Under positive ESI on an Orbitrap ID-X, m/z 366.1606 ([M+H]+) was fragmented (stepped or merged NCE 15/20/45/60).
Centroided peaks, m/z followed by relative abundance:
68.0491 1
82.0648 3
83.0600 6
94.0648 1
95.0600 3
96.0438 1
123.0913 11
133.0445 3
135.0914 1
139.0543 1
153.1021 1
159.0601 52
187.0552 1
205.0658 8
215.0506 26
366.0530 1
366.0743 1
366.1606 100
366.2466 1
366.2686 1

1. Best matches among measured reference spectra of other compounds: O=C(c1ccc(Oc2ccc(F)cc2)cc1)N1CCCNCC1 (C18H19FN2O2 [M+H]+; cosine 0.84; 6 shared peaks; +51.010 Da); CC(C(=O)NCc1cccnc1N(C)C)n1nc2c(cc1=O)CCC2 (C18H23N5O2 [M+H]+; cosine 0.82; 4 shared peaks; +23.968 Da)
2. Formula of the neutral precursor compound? C21H20FN3O2
3. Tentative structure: Cc1nccn1CC1CN(C(=O)c2cccc(Oc3ccc(F)cc3)c2)C1
